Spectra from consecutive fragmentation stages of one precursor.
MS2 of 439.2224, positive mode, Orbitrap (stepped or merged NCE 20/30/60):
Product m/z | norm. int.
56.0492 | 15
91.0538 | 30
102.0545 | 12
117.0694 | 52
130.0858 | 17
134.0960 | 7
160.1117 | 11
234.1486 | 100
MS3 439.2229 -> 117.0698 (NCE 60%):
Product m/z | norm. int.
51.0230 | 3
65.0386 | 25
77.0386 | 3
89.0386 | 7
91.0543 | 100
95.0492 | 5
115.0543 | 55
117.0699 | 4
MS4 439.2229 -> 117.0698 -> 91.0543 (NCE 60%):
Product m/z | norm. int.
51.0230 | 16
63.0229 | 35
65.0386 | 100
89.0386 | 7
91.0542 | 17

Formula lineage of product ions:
C25H31N2O5+ -(C16H22N2O5)-> C9H9+ -(C2H2)-> C7H7+
adduct: [M+H]+
formula: C25H30N2O5
class: Amino acids, peptides, and analogues
name: quinapril
smiles: CCOC(=O)C(CCc1ccccc1)NC(C)C(=O)N1Cc2ccccc2CC1C(=O)O
